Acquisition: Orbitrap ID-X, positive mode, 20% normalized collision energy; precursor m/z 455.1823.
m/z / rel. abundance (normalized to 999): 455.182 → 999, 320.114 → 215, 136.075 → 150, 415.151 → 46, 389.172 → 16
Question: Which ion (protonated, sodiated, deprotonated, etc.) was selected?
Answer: [M+H]+
Question: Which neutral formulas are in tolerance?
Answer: C25H22N6O3 (-0.7 ppm), C24H35ClO2S2 (-3.7 ppm), C15H28F5N4O4P (-4.0 ppm); 121 CHNOPSFCl formulas within 5 ppm
Question: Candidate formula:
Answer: C25H22N6O3
Question: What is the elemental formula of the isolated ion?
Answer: C25H23N6O3+
Question: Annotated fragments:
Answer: 415.151 C22H19N6O3+, 320.114 C17H14N5O2+, 136.075 C8H10NO+
Question: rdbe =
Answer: 18
Question: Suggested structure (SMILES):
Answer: CC#CC(=O)N1CCC(n2c(=O)n(-c3ccc(Oc4ccccc4)cc3)c3c(N)ncnc32)C1
Question: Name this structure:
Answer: Tirabrutinib
